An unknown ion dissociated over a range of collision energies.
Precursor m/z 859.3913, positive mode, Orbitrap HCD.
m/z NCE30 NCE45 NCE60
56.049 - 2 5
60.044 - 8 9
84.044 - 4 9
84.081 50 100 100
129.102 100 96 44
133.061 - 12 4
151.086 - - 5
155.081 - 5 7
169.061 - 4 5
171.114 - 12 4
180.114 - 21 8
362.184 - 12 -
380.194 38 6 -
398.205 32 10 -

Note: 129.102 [C6H13N2O+] is the top peak at low CE, replaced by 84.081 [C5H10N+] once the energy is high.
- Adduct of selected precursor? [M+H]+
- Dominant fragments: 180.114 C9H14N3O+, 171.114 C8H15N2O2+, 133.061 C4H9N2O3+, 129.102 C6H13N2O+, 84.081 C5H10N+
- Neutral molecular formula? C33H54N12O15
- SMILES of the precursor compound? C1(=O)CCC(C(=O)NC(C)C(=O)NC(CCCCN)C(=O)NC(CO)C(=O)NC(CCC(N)=O)C(=O)NCC(=O)NCC(=O)NC(CO)C(=O)NC(CC(N)=O)C(=O)O)N1
- Identify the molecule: Nonathymulin
